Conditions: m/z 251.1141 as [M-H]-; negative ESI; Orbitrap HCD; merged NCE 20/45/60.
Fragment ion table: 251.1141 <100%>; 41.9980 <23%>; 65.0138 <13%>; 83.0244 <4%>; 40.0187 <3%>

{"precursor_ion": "C11H15N4O3-", "formula": "C11H16N4O3", "smiles": "O=C(NCCCN1CCCC1=O)C1=NNC(=O)C1"}
